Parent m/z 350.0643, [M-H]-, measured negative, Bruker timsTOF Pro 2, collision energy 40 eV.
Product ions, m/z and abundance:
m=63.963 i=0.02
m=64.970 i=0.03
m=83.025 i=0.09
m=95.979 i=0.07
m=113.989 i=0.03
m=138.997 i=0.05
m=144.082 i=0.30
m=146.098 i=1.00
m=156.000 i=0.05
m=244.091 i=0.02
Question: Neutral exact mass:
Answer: 351.0711
Question: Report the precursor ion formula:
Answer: C15H16N3O3S2-
Question: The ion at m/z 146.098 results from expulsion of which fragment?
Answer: C5H4N2O3S2
Question: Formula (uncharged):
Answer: C15H17N3O3S2
Question: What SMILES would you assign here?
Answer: CC(=O)Nc1ncc(S(=O)(=O)N2CCc3cc(C)c(C)cc32)s1
